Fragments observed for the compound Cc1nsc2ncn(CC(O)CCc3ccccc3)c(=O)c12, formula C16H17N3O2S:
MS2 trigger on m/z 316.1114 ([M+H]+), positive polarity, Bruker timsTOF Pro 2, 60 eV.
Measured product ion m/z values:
mz: 141.0122,91.0541,168.0218,126.9966,99.9860,71.9905,74.0052,125.0179,79.0540,65.0388,169.0306,95.0246
Intensity: 100,75,73,70,55,39,19,11,8,7,6,5
Collision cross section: 175.6
